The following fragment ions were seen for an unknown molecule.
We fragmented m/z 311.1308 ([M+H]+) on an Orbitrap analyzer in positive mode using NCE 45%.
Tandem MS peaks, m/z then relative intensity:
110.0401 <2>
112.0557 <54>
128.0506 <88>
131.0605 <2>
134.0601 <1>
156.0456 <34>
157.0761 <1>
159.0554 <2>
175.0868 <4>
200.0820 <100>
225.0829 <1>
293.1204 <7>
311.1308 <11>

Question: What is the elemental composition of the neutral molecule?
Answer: C17H15FN4O
Question: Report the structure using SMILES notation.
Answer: c1ccccc1-n1nc(C)cc1NC(=O)c1ccc(F)c(C)n1
